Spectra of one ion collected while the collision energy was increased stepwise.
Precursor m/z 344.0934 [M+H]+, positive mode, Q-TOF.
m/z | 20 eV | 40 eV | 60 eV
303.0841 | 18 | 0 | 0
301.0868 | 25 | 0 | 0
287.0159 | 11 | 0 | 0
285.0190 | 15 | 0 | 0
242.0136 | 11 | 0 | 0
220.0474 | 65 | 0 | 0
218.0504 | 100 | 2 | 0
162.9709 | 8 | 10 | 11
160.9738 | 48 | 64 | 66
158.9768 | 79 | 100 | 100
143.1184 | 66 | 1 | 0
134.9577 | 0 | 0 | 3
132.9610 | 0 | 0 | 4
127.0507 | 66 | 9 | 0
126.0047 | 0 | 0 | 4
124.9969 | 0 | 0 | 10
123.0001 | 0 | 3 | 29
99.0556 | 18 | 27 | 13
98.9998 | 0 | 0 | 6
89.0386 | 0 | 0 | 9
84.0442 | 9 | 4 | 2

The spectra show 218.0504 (C10H14Cl2N+) as the strongest signal at low energy, with 158.9768 (C7H5Cl2+) taking its place at high energy.
Formula: C15H19Cl2N3O2
Smiles: C1(NC(N)=O)(C(=O)N(Cc2ccc(Cl)c(Cl)c2)C(C)C)CC1
